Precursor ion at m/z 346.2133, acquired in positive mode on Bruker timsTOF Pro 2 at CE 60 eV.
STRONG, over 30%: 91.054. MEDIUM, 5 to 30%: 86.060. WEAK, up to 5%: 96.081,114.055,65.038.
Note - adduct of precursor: [M+H]+. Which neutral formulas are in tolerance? C19H27N3O3 (+2.3 ppm), C16H31ClF3NO (+4.0 ppm), C14H28ClN7O (+4.7 ppm); 26 CHNOPSFCl formulas within 10 ppm. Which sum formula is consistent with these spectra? C19H27N3O3. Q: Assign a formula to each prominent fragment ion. 114.055 C5H8NO2+, 96.081 C6H10N+, 91.054 C7H7+, 86.060 C4H8NO+, 65.038 C5H5+. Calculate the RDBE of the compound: 8. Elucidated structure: CC(NC(=O)CN1CCOCC1=O)C1CCN(Cc2ccccc2)C1.
